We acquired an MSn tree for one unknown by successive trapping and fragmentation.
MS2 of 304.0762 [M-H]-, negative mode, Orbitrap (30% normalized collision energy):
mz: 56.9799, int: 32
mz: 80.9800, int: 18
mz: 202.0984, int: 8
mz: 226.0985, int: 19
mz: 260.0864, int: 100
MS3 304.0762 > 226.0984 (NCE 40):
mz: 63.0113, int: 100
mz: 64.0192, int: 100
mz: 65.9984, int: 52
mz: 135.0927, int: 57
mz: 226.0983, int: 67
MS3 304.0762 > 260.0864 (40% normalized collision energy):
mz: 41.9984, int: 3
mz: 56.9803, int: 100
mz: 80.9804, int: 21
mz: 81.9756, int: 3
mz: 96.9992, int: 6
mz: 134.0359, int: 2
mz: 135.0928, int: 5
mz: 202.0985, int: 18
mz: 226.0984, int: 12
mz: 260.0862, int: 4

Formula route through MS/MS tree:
C14H14N3O3S- -(CO2)-> C13H14N3OS-
Predicted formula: C14H15N3O3S
Which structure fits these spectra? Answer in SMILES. O=C(O)c1csc(NC(=O)c2ccn(C3CCCC3)n2)c1
